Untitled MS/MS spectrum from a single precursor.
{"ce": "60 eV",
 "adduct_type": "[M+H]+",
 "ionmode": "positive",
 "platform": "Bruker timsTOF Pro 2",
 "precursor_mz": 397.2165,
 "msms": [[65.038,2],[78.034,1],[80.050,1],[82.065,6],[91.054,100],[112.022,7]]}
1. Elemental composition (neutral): C20H32N2O4S
2. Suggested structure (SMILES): N1(S(=O)(=O)Cc2ccccc2)CCC(C(=O)NC(COCC)C(C)C)CC1
